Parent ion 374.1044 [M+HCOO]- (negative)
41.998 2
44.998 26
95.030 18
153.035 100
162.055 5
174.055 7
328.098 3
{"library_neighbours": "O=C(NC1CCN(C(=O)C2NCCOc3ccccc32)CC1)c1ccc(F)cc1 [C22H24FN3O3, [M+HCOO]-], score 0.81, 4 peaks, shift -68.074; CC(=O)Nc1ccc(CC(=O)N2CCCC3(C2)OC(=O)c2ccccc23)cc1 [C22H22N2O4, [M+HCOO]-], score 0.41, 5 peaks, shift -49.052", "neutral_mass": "329.1063", "formula": "C18H16FNO4", "fragments": "328.098 C18H15FNO4-; 95.030 C6H4F-; 44.998 CHO2-", "diagnostic_ions": "41.998 = cyanate", "name": "2-(4-fluorophenyl)-2-oxoethyl [(phenylacetyl)amino]acetate", "smiles": "c1cc(F)ccc1C(=O)COC(=O)CNC(=O)Cc1ccccc1", "instrument": "Orbitrap ID-X", "collision_energy": "merged NCE 15/20/60"}
